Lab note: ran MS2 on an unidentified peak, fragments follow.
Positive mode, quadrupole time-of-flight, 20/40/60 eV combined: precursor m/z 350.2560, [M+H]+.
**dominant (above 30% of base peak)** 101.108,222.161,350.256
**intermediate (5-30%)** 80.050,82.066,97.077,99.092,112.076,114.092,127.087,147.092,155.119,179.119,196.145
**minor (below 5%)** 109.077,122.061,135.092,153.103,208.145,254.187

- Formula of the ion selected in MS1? C18H32N5O2+
- Dominant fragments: 222.161 C12H20N3O+; 155.119 C8H15N2O+; 101.108 C5H13N2+; 97.077 C5H9N2+; 80.050 C5H6N+
- Interpret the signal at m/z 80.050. C5H6N+
- What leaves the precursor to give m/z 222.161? C6H12N2O
- Composition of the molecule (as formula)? C18H31N5O2
- Anyone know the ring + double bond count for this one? 6
- Groups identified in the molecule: amide, methoxy, tertiary amine, piperazine, pyrrolidine, imidazole
- Which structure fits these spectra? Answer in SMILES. COC1CC(c2nc(C)c(C)[nH]2)N(CCC(=O)N2CCN(C)CC2)C1
